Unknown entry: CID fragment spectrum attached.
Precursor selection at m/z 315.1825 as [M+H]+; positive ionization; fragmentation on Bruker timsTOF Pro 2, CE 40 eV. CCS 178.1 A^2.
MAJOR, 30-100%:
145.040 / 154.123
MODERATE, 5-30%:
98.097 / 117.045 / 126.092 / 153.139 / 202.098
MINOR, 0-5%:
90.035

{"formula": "C17H22N4O2", "smiles": "O=C(NCCCN1CCCCCC1=O)c1cccc2[nH]ncc12"}
